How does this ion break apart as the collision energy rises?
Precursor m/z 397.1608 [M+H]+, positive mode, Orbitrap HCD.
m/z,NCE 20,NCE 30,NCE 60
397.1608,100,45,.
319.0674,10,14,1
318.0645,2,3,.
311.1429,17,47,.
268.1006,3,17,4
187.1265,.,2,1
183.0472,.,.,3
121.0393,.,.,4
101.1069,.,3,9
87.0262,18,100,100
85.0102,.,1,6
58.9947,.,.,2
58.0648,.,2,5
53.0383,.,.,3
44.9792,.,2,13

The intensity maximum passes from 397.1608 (C19H29N2O3S2+) at low energy to 87.0262 (C4H7S+) at high energy.
Fragments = 311.1429 C15H23N2O3S+; 268.1006 C13H18NO3S+; 87.0262 C4H7S+; 44.9792 CHS+
Formula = C19H28N2O3S2
Smiles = CS(=O)(=O)c1ccc(CCC(=O)N2CCCN(C3CCSC3)CC2)cc1
